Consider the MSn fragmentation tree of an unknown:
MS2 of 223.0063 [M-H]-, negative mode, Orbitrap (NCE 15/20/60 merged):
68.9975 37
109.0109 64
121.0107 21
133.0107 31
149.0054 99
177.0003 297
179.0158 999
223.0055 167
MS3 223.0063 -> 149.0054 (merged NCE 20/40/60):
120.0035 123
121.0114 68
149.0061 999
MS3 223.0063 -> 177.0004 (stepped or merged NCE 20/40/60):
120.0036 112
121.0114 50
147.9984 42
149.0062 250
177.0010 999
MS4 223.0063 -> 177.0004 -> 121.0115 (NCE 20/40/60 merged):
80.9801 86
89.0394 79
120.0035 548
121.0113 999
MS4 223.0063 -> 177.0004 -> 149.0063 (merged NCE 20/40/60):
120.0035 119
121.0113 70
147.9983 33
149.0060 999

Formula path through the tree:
C10H7O4S- -(CH2O2)-> C9H5O2S- -(C2O2)-> C7H5S-
C10H7O4S- -(CH2O2)-> C9H5O2S- -(CO)-> C8H5OS-
{"formula": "C10H8O4S", "smiles": "C(O)(C(=O)O)c1ccc(O)c2ccsc12"}
